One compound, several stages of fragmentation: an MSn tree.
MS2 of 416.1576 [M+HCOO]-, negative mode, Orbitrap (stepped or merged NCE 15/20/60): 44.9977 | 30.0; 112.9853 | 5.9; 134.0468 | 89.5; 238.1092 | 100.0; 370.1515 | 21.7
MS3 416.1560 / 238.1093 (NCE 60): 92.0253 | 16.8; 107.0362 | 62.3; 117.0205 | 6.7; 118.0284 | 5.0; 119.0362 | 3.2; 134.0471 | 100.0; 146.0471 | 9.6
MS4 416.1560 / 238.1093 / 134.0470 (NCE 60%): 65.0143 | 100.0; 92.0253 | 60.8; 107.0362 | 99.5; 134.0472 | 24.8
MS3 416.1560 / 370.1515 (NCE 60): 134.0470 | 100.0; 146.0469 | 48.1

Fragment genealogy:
C19H22N5O6-, minus C6H10O6 gives C13H12N5-, minus C8H8 gives C5H4N5-
C19H22N5O6-, minus CH2O2 gives C18H20N5O4-
What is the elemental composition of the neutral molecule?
C18H21N5O4
Any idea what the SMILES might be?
C(CNc1ncnc2c1ncn2C1OC(CO)C(O)C1O)c1ccccc1
